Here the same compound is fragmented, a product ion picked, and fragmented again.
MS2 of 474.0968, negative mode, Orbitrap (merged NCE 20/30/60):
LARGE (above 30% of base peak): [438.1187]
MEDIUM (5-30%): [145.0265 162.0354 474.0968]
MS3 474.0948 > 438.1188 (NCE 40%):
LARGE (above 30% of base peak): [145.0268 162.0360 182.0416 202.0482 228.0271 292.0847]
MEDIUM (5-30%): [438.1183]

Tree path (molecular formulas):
C21H21Cl2F3N3O2- -(ClH)-> C21H20ClF3N3O2-
adduct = [M+Cl]-
formula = C21H21ClF3N3O2
name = CCR2 antagonist 4
smiles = O=C(CNC(=O)c1cccc(C(F)(F)F)c1)NC1CCN(Cc2ccc(Cl)cc2)C1
